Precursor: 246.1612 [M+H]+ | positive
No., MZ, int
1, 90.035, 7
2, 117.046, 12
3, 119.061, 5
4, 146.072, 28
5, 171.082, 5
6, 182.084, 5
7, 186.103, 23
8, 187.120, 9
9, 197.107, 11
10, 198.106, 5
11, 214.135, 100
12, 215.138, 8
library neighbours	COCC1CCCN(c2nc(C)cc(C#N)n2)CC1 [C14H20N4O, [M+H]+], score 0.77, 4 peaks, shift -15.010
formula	C14H19N3O
fragments	214.135 C13H16N3+; 197.107 C13H13N2+; 186.103 C11H12N3+; 182.084 C12H10N2+; 146.072 C8H8N3+; 119.061 C7H7N2+; 117.046 C7H5N2+; 90.035 C6H4N+
smiles	COC1(C)CCCN(c2nc(C)ccc2C#N)C1
instrument	Bruker timsTOF Pro 2
collision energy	20/40/60 eV combined
ccs	155.6
